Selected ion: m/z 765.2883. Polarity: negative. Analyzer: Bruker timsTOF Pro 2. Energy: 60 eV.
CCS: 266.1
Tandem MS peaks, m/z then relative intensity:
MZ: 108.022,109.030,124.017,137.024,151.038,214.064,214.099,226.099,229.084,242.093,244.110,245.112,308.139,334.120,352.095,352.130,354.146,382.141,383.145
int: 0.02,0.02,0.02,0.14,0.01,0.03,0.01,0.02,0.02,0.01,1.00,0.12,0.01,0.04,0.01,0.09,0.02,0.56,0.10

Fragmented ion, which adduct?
[2M-H]-
Based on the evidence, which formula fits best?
C20H21N3O5
Molecular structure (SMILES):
CC1C(=O)Nc2cc(C(=O)NCCOc3ccc4c(c3)OCO4)ccc2N1C
